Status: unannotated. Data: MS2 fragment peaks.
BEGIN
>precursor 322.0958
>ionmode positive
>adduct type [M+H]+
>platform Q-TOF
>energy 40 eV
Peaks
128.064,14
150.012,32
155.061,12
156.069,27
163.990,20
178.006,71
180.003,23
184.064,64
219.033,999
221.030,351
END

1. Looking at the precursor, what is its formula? C15H17ClN3O3+
2. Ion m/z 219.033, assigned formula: C11H8ClN2O+
3. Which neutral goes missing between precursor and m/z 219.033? C4H9NO2
4. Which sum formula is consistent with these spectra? C15H16ClN3O3
5. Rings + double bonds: 9
6. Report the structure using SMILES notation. CC(CNC(=O)c1cn(C)nc1-c1ccccc1Cl)C(=O)O
